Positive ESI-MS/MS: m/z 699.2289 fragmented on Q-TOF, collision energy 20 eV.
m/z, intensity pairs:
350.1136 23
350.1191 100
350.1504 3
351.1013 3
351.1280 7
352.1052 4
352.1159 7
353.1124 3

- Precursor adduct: [2M+H]+
- Deduce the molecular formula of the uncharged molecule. C16H19N3O4S
